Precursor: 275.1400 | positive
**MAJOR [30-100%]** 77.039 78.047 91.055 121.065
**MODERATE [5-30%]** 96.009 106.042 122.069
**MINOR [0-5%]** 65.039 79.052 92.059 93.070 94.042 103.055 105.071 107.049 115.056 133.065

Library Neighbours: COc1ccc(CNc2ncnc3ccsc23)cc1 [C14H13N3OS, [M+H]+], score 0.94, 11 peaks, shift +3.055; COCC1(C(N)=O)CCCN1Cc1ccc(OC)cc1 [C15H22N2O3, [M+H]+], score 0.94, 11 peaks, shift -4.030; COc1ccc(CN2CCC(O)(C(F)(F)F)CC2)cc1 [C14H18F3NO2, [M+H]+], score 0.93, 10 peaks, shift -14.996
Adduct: [M+H]+
Candidate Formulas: C7H20ClFN6O2 (+2.5 ppm), C15H18N2O3 (+3.6 ppm), C10H19ClN6O (+6.7 ppm); 20 CHNOPSFCl formulas within 10 ppm
Formula: C15H18N2O3
Fragments: 121.065 C8H9O+; 91.055 C7H7+; 78.047 C6H6+
Rdbe: 8
Name: N-[3-(4-methoxyphenyl)-2-methylpropyl]-1,2-oxazole-3-carboxamide
Smiles: COc1ccc(CC(C)CNC(=O)c2ccon2)cc1
Instrument: Bruker timsTOF Pro 2
Collision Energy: 60 eV
